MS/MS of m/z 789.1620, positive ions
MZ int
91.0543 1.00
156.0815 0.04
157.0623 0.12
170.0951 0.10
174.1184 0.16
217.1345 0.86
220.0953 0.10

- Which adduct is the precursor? [2M+H]+
- Chemical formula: C18H19ClN2O4S
- Diagnostic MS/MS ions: 91.0543 = benzyl/tropylium
- What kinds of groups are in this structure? amide, sulfonamide, benzene ring, morpholine, aryl chloride
- Resolved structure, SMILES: C(NC(=O)C1CN(S(=O)(=O)c2ccccc2Cl)CCO1)c1ccccc1
- Proper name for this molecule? N-benzyl-4-(2-chlorobenzenesulfonyl)morpholine-2-carboxamide
- Which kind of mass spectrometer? Bruker timsTOF Pro 2
- Energy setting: 60 eV
